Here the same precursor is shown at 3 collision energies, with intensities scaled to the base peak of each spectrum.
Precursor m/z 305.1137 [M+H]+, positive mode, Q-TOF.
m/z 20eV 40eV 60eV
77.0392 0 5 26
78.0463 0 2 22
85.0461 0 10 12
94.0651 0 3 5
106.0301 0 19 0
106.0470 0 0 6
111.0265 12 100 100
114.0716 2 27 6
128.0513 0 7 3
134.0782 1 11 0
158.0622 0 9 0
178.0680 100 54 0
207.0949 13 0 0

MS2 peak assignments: 207.0949 C11H15N2S+; 134.0782 C6H10F2N+; 114.0716 C6H9FN+; 111.0265 C6H7S+; 85.0461 C5H6F+; 77.0392 C3H6FO+. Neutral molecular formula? C13H18F2N2O2S. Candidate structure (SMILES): Cc1ccc(CNC(=O)N2CCC(F)(F)C(CO)C2)s1.
